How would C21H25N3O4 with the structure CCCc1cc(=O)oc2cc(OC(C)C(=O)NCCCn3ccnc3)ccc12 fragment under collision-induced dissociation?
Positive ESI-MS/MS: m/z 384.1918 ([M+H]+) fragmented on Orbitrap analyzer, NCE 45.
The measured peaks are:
69.045  0.02
112.076  0.09
113.083  1.00
231.102  0.24
259.096  0.03
316.154  0.15
